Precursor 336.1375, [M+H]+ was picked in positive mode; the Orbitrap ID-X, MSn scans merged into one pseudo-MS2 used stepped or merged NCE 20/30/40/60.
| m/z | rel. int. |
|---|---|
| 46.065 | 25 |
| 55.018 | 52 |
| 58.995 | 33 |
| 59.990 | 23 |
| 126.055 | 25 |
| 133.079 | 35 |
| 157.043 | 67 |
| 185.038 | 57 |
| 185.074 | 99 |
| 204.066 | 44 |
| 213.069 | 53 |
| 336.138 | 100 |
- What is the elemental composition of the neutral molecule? C16H21N3O3S
- Molecule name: 3-ethyl-2-(ethylimino)-N-(2-methoxyphenyl)-4-oxo-1,3-thiazinane-6-carboxamide
- Predicted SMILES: CCN=C1SC(C(=O)Nc2ccccc2OC)CC(=O)N1CC
